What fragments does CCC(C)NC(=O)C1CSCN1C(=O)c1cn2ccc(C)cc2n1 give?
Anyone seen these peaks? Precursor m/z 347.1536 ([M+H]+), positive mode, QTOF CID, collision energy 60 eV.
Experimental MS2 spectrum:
1) 159.0558	100 "C9H7N2O+"
2) 131.0609	64 "C8H7N2+"
3) 104.0500	27
4) 77.0393	14
5) 79.0547	4
